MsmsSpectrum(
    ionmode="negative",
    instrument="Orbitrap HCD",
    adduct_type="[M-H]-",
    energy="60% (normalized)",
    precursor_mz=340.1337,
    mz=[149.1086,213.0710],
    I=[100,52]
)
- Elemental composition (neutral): C15H23N3O4S
- Top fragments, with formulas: 213.0710 C9H13N2O2S-; 149.1086 C9H13N2-
- Which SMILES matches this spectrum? Cn1cc(S(=O)(=O)N2CCCCC2C(=O)O)c(C2CCCC2)n1
